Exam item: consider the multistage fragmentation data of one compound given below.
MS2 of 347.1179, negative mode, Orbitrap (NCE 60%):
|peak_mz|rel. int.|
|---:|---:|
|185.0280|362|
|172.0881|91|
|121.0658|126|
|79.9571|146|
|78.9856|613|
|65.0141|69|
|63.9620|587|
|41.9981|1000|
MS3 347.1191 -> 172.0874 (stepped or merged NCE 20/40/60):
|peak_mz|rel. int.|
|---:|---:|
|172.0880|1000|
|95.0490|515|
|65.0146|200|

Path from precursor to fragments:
C16H19N4O3S- -(C6H9NO3S)-> C10H10N3-
ADDUCT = [M-H]-
FORMULA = C16H20N4O3S
SMILES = Cc1cc(NC(=O)NC2(C)CCS(=O)(=O)C2)nn1-c1ccccc1
